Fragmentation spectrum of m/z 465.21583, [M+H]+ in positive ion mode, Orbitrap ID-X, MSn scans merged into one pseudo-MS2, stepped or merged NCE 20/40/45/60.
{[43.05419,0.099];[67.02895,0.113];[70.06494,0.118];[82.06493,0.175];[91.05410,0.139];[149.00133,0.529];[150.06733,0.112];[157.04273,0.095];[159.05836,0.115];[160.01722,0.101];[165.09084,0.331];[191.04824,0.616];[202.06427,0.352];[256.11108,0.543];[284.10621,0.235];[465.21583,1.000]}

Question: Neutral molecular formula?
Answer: C22H32N4O5S
Question: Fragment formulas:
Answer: 256.11108 C11H18N3O2S+; 202.06427 C7H12N3O2S+; 191.04824 C6H11N2O3S+
Question: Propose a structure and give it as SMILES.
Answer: COc1ccc(CCNC(=O)C2CCN(S(=O)(=O)c3cn(C(C)C)cn3)CC2)cc1OC
Question: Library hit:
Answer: N-[2-(3,4-DIMETHOXYPHENYL)ETHYL]-1-{[1-(PROPAN-2-YL)-1H-IMIDAZOL-4-YL]SULFONYL}PIPERIDINE-4-CARBOXAMIDE
